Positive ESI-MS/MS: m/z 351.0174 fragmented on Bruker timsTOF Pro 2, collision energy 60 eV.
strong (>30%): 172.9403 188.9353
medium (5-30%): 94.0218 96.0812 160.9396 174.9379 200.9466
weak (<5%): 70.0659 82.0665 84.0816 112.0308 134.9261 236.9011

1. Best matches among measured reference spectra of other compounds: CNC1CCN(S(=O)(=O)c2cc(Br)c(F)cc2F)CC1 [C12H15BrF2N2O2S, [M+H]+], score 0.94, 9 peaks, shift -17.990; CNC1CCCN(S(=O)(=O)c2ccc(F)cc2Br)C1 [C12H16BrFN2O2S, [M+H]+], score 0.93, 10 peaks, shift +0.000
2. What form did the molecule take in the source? [M+H]+
3. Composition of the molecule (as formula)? C12H16BrFN2O2S
4. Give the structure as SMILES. S(=O)(=O)(c1ccc(F)cc1Br)N1CCCC1CNC
5. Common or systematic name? {[1-(2-bromo-4-fluorobenzenesulfonyl)pyrrolidin-2-yl]methyl}(methyl)amine
